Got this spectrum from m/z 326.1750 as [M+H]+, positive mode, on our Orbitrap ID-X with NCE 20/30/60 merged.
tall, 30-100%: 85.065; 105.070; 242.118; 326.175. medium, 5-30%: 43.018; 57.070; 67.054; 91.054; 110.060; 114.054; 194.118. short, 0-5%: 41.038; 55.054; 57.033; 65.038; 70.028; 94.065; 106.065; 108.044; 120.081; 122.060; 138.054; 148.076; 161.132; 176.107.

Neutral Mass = 325.1678
Precursor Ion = C20H24NO3+
Fragments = 242.118 C15H16NO2+, 105.070 C8H9+, 85.065 C5H9O+
Diagnostic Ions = 91.054 = benzyl/tropylium, 57.070 = butyl cation
Formula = C20H23NO3
Rdbe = 10
Groups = amide; benzene ring
Smiles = O=C(CCc1ccccc1)Nc1ccc(OCC2CCCO2)cc1
